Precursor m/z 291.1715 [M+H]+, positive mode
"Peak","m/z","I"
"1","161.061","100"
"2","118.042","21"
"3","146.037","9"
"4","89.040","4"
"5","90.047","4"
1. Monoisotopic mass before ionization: 290.1630
2. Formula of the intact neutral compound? C16H22N2O3
3. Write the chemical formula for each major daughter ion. 161.061 C10H9O2+; 146.037 C9H6O2+; 118.042 C8H6O+; 90.047 C7H6+; 89.040 C7H5+
4. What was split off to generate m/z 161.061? C6H14N2O
5. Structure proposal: o1c(CNC(C(N)=O)C(C)(C)C)cc2cccc(OC)c12
6. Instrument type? Bruker timsTOF Pro 2
7. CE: stepped 20/40/60 eV
8. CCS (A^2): 170.4
